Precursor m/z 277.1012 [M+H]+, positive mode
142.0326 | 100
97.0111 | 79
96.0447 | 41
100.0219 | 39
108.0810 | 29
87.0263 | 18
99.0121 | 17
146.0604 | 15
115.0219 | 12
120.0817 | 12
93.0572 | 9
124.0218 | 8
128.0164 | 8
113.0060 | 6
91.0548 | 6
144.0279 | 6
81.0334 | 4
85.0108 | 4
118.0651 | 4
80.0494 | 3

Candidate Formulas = C9H19F2O5P (+0.4 ppm), C14H16N2O2S (+2.4 ppm), C6H15ClF2N6O2 (+9.5 ppm); 36 CHNOPSFCl formulas within 10 ppm
Formula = C14H16N2O2S
Fragments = 142.0326 C6H8NOS+; 108.0810 C7H10N+; 100.0219 C4H6NS+; 99.0121 C4H5NS+; 96.0447 C5H6NO+
Groups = amide, thioether, benzene ring
Smiles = Cc1ccc(NC(=O)CSCc2cc(C)on2)cc1
Name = 2-{[(5-methyl-1,2-oxazol-3-yl)methyl]sulfanyl}-N-(4-methylphenyl)acetamide
Instrument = Bruker timsTOF Pro 2
Collision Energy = 40 eV
Ccs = 164.1
